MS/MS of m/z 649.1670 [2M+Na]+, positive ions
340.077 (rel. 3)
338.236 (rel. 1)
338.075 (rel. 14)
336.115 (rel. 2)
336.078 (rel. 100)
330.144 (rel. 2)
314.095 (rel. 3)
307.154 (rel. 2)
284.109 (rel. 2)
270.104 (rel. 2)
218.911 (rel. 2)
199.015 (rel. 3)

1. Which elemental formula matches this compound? C15H17ClFNO3
2. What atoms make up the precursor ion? C30H34Cl2F2N2NaO6+
3. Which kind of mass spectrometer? Bruker timsTOF Pro 2
4. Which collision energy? 40 eV
5. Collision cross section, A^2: 236.1
